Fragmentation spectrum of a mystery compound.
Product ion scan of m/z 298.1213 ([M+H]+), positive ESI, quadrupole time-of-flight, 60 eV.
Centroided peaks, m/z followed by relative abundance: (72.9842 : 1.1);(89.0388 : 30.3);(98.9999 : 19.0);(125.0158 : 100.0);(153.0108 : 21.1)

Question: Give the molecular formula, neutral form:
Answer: C15H20ClNO3
Question: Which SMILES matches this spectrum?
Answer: Cc1cccc(C(=O)NC(CC(C)(C)C)C(=O)O)c1Cl
